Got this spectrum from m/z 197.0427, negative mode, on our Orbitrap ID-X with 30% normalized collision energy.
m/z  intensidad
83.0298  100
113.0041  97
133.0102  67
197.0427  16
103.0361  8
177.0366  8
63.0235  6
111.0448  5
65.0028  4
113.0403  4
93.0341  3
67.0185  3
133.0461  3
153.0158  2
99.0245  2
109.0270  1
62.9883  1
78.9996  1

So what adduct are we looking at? [M-H]-
What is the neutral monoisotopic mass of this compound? 198.0504
MolecularFormula: C7H9F3O3
Which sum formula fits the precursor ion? C7H8F3O3-
Note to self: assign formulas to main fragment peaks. 133.0102 C5H3F2O2-; 113.0041 C5H2FO2-; 103.0361 C5H5F2-
Determine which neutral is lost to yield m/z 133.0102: C2H5FO
Compound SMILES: CC1OCC(C(F)(F)F)C1C(=O)O
